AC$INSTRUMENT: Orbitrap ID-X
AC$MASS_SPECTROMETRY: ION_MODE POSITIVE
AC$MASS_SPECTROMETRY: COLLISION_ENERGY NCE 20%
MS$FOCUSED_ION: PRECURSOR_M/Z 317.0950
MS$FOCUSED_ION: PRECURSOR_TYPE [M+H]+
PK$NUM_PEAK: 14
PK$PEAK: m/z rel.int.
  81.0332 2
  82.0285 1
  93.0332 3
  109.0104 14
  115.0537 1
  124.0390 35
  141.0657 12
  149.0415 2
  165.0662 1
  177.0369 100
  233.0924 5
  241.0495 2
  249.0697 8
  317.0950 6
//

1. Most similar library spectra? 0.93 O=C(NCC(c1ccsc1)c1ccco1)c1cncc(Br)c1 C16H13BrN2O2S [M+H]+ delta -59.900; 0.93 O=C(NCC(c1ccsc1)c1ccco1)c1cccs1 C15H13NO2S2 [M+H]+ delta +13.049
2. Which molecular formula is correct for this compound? C16H16N2O3S
3. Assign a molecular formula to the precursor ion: C16H17N2O3S+
4. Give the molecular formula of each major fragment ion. 177.0369 C10H9OS+; 124.0390 C6H6NO2+; 109.0104 C6H5S+
5. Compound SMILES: Cc1noc(C)c1C(=O)NCC(c1ccco1)c1cccs1
